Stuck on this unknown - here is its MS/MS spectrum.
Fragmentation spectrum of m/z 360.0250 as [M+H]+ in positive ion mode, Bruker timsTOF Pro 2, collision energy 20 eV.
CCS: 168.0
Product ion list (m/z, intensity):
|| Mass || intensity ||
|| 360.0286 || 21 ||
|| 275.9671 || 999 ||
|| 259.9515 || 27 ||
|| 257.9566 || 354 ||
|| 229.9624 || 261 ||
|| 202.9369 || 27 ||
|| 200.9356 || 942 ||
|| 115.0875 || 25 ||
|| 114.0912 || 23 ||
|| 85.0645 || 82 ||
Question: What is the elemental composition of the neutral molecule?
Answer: C14H15BrFNO4
Question: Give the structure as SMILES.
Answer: O=C(c1cc(Br)ccc1F)N(CC(=O)O)C1CCOCC1
